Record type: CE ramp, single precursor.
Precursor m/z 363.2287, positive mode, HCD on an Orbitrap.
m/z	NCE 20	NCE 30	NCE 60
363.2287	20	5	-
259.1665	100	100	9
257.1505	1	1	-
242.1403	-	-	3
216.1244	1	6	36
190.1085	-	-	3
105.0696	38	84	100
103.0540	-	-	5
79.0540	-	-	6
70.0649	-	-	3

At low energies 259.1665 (C13H19N6+) dominates the spectrum; 105.0696 (C8H9+) does so at high energies.
Q: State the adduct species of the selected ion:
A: [M+H]+
Q: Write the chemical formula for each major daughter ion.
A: 259.1665 C13H19N6+, 216.1244 C11H14N5+, 105.0696 C8H9+
Q: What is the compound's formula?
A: C21H26N6
Q: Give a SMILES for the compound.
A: c1cccc(C(C)N2CCN(c3cc(-n4nc(C)cc4C)ncn3)CC2)c1
